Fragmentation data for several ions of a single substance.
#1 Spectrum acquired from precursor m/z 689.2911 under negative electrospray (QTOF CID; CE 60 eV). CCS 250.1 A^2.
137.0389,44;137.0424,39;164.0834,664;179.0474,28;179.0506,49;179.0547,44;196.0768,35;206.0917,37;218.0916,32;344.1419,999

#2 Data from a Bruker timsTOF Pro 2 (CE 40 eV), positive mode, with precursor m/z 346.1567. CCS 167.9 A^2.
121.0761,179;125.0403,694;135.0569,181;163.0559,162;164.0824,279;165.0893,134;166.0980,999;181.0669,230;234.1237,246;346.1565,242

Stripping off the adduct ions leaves 345.1492 from 689.2911 as [2M-H]-, 345.1494 from 346.1567 as [M+H]+.
1. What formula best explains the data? C18H20FN3O3
2. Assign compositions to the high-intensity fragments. from the [M+H]+ precursor, 234.1237 C12H16N3O2+; 181.0669 C10H10FO2+; 166.0980 C8H12N3O+; 125.0403 C7H6FO+; 121.0761 C7H9N2+
3. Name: 6-[4-(3-fluoro-4-hydroxyphenyl)butanoyl]-2-methyl-2H,3H,5H,6H,7H,8H-pyrido[4,3-c]pyridazin-3-one
4. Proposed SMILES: Cn1nc2c(cc1=O)CN(C(=O)CCCc1ccc(O)c(F)c1)CC2
